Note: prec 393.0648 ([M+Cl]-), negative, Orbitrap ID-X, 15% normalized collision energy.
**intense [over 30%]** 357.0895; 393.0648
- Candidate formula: C16H17F3N2O2S
- Does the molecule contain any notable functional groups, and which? amide, alcohol, pyridine, thiophene, trifluoromethyl
- Proposed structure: c1csc(C(CCO)CCNC(=O)c2ccc(C(F)(F)F)nc2)c1
